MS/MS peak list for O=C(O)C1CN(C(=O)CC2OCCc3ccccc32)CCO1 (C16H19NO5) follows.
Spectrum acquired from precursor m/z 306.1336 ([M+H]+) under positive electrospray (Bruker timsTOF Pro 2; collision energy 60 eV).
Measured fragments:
mz,intensity,formula
105.070,100,C8H9+
133.065,77,C9H9O+
115.055,33,C9H7+
103.054,29,C8H7+
77.039,26,C6H5+
79.054,22,C6H7+
91.055,17,C7H7+
86.060,2,C4H8NO+
